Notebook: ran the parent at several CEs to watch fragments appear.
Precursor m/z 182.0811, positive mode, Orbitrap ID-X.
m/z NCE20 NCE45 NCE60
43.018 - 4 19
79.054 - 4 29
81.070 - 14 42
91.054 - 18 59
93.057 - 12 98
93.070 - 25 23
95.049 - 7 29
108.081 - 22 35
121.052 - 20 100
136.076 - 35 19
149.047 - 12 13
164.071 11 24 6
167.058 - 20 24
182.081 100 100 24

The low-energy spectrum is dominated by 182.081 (C9H12NO3+), the high-energy spectrum by 121.052 (C7H7NO+).
Q: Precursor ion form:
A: [M+H]+
Q: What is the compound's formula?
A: C9H11NO3
Q: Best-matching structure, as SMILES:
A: c1(=O)[nH]c(C(C)C)ccc1C(=O)O
